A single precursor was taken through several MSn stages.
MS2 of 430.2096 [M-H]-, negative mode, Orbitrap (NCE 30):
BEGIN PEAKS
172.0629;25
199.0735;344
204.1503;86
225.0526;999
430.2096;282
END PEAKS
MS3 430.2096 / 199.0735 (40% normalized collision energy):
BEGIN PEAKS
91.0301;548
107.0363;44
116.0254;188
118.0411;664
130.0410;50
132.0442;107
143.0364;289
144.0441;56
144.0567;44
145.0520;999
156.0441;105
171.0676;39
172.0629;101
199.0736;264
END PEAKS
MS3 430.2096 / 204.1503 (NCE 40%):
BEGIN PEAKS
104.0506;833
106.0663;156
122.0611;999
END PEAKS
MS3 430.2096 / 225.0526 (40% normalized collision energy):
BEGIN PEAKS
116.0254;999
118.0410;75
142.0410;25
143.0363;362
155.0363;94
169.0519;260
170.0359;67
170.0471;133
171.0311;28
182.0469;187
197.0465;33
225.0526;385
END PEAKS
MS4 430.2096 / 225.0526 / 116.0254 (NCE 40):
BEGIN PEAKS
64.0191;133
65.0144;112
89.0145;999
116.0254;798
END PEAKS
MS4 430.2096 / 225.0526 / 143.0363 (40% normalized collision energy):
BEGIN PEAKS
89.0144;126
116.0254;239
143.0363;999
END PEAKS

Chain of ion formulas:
C22H24N9O-, minus C13H17N3O gives C9H7N6-
C22H24N9O-, minus C10H6N6O gives C12H18N3-
C22H24N9O-, minus C12H19N3 gives C10H5N6O-, minus C4H3N3O gives C6H2N3-
FORMULA: C22H25N9O
SMILES: CN1CCN(Cc2ccc(NC(=O)c3[nH]ncc3Nc3ncnc4[nH]ccc34)cc2)CC1
